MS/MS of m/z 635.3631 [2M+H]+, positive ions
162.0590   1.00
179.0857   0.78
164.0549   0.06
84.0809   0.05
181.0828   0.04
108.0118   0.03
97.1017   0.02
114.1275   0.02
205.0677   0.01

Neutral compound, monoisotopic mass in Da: 317.1773
Proposed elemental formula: C14H27N3O3S
Formula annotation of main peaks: 162.0590 C6H12NO2S+; 108.0118 C2H6NO2S+; 84.0809 C5H10N+
Substructure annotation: sulfonamide; urea; piperidine
Putative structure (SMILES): CS(=O)(=O)N1CCCC(NC(=O)NC2CCCCCC2)C1
Instrument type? Bruker timsTOF Pro 2
CE: 60 eV
Collision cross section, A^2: 250.8
